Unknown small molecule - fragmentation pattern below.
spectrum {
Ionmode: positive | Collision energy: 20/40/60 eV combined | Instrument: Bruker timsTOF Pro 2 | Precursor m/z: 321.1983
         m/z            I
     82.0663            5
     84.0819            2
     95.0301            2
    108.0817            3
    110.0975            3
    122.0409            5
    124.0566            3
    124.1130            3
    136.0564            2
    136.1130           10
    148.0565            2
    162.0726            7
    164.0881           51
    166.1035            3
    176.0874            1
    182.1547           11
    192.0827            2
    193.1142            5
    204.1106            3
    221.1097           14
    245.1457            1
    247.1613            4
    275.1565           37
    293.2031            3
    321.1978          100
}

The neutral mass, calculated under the [M+H]+ assumption, is 321.1983 - 1.0073 = 320.1910 Da.
Note: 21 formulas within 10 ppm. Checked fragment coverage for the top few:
C18H25FN2O2 +3.2 ppm, 98%
C10H24N8O4 -3.2 ppm, 56%
C11H22F2N8O +8.0 ppm, 58%
C13H28N4O3S +8.8 ppm, 97%
Fragment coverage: C18H25FN2O2 equals C13H28N4O3S. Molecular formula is C18H25FN2O2 (+3.2 ppm, RDBE 7).
So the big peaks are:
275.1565 C16H20FN2O+, loss of ethanol (C2H6O)
221.1097 C12H14FN2O+, loss of C6H12O
182.1547 C11H20NO+, loss of C7H6FNO
164.0881 C10H11FN+, loss of C8H15NO2
162.0726 C10H9FN+, loss of C8H17NO2
Matched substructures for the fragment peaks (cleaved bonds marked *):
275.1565 *C1CCN(C2CCCN(c3cccc(F)c3)C2=O)CC1
182.1547 *CCCC(*)N1CCC(OCC)CC1
Taken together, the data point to CCOC1CCN(C2CCCN(c3cccc(F)c3)C2=O)CC1 (C18H25FN2O2).
